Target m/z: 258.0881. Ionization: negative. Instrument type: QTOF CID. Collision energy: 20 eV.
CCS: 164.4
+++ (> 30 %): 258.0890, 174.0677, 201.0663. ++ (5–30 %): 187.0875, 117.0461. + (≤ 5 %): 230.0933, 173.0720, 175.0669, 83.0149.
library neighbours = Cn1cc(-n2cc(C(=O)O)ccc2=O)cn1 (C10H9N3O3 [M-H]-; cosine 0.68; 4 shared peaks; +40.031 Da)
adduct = [M-H]-
neutral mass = 259.0957
formula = C13H13N3O3
fragments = 174.0677 C9H8N3O-, 117.0461 C7H5N2-
smiles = c1(C)nnc(-c2cccc(NC(=O)C3(O)CC3)c2)o1
